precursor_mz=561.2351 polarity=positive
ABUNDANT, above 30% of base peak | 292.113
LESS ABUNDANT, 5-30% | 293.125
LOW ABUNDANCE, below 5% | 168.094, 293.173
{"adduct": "[2M+Na]+", "formula": "C14H17F2NO2", "smiles": "CC(C)(O)C(=O)N1CCC(c2c(F)cccc2F)C1", "instrument": "Bruker timsTOF Pro 2", "collision_energy": "40 eV", "ccs": "247.7"}
